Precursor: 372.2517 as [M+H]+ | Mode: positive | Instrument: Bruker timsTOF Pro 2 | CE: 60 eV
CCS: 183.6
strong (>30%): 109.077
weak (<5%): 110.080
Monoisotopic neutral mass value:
371.2434
Which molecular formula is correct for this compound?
C19H29N7O
Which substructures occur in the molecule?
amide; secondary amine; pyrrolidine; pyrazole; pyrimidine
Structure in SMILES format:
n1c(C(=O)N(C)C)nc(C)c(C)c1N1CCC(NCc2cc(C)nn2C)C1
